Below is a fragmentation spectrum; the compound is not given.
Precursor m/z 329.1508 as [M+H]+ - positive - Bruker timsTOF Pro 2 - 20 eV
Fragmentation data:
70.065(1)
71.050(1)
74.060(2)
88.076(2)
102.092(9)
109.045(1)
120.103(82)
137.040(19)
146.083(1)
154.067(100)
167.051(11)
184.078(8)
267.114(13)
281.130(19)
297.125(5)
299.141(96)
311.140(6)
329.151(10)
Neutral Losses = CH2O (formaldehyde) to 299.141
Formula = C15H21FN2O5
Groups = alcohol; methoxy; urea; benzene ring; aryl fluoride
Smiles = COCCC(CO)NC(=O)NCc1cc(F)cc2c1OCOC2
